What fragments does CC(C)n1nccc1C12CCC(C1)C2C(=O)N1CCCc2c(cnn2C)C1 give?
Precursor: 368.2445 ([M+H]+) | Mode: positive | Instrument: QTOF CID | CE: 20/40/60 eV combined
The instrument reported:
77.0392	30
79.0549	31
81.0454	73
106.0657	73
109.0765	192
118.0555	27
119.0608	34
131.0614	50
132.0683	44
133.0765	732
145.0766	25
147.0921	164
152.1187	250
157.0767	21
173.1080	22
175.0871	323
175.1236	21
217.1340	43
326.1978	124
368.2452	999
CCS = 189.4
